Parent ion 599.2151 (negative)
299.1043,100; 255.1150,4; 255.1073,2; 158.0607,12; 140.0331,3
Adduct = [2M-H]-
Formula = C16H16N2O4
Fragments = 299.1043 C16H15N2O4-, 255.1150 C15H15N2O2-, 158.0607 C10H8NO-
Groups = carboxylic acid; amide; benzene ring; pyridine
Smiles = c1(C)c(C(=O)NC2CC(C(=O)O)C2)[nH]c(=O)c2ccccc12
Instrument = Bruker timsTOF Pro 2
Collision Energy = 40 eV
Ccs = 233.0
